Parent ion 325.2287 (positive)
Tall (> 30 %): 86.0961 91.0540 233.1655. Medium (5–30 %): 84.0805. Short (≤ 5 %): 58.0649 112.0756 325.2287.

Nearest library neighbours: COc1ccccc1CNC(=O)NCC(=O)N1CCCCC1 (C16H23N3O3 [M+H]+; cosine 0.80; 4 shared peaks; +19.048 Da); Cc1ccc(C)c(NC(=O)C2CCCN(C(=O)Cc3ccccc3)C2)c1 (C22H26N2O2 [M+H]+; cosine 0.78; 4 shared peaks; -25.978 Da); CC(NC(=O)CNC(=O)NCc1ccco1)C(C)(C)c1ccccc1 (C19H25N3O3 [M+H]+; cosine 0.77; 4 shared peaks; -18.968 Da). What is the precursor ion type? [M]+. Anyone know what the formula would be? C21H29N2O+. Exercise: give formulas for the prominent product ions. 233.1655 C14H21N2O+; 91.0540 C7H7+; 86.0961 C5H12N+; 84.0805 C5H10N+. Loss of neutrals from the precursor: C7H8 (toluene) to 233.1655. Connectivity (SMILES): Cc1cccc(C)c1NC(=O)C[N+](CC)(CC)Cc1ccccc1. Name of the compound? Denatonium. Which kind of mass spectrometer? Orbitrap ID-X. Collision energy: NCE 30.
